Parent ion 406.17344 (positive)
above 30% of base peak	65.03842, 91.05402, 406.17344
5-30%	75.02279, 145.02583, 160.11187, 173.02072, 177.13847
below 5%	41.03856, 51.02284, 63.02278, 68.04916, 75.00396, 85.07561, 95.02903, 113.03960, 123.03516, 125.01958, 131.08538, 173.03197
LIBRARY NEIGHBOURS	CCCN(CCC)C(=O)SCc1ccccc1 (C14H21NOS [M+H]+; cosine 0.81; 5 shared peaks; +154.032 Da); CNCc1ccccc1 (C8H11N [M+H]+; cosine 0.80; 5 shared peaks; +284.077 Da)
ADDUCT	[M+H]+
NEUTRAL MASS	405.1664
CANDIDATE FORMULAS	C21H22F3N3O2 (-0.6 ppm), C12H29Cl2N7O4 (+0.9 ppm), C14H28FNO11 (+3.8 ppm); 58 CHNOPSFCl formulas within 5 ppm
FORMULA	C21H22F3N3O2
FRAGMENTS	173.02072 C8H4F3O+, 160.11187 C11H14N+, 145.02583 C7H4F3+, 91.05402 C7H7+, 65.03842 C5H5+
SMILES	O=C(CNC(=O)c1cccc(C(F)(F)F)c1)NC1CCN(Cc2ccccc2)C1
INSTRUMENT	Orbitrap ID-X, MSn scans merged into one pseudo-MS2
COLLISION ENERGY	merged NCE 20/40/45/60
